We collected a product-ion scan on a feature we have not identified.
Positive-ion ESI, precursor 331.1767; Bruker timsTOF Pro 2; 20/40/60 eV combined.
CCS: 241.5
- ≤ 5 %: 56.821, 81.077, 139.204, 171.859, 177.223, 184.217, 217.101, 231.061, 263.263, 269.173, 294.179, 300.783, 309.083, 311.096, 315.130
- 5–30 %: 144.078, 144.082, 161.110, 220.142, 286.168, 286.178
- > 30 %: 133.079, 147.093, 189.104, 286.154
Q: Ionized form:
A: [M+H]+
Q: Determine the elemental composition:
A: C17H22N4O3
Q: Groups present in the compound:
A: amide; lactam; tertiary amine; benzene ring; pyrrolidine
Q: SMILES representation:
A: NC(=O)C1CCCN1Cc1cccc(NC(=O)C2CCC(=O)N2)c1
